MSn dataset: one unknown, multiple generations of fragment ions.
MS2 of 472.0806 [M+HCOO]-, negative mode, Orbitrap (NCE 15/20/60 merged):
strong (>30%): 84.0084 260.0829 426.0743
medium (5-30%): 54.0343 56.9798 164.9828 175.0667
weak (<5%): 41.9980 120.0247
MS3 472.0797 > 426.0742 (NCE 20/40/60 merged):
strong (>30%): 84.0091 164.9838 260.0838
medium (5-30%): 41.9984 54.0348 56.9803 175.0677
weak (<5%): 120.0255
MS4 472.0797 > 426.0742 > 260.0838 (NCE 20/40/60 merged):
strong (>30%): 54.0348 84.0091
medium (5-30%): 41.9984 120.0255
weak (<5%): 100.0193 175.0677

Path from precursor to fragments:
C22H19FN3O4S2- -(CH2O2)-> C21H17FN3O2S2- -(C8H6S2)-> C13H11FN3O2-
formula: C21H18FN3O2S2
smiles: Cn1nc(-c2ccc(F)cc2)cc1C(=O)NCC(O)c1ccc(-c2cccs2)s1
